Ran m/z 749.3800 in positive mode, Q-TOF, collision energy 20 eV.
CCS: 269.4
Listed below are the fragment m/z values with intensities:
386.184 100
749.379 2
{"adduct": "[2M+Na]+", "formula": "C22H25N3O2", "precursor_ion": "C44H50N6NaO4+", "rdbe": "12"}
